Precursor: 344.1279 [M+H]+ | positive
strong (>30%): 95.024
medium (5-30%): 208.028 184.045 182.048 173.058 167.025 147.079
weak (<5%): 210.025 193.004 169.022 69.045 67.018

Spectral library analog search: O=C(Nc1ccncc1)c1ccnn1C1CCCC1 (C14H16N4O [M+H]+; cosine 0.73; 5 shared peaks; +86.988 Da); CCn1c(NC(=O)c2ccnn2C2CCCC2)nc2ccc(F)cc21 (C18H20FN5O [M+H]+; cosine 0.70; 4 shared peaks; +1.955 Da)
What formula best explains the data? C17H18ClN5O
Formula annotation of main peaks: 208.028 C9H7ClN3O+; 193.004 C8H4ClN3O+; 182.048 C8H9ClN3+; 95.024 C4H3N2O+
Identify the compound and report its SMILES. Cn1c(NC(=O)c2ccnn2C2CCCC2)nc2cc(Cl)ccc21
Instrument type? Bruker timsTOF Pro 2
CE: 60 eV
Collision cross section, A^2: 186.6
